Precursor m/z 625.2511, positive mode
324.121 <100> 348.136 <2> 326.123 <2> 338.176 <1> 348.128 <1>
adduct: [2M+Na]+
neutral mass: 301.1314
formula: C17H19NO4
precursor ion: C34H38N2NaO8+
instrument: Bruker timsTOF Pro 2
collision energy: stepped 20/40/60 eV
ccs: 249.2
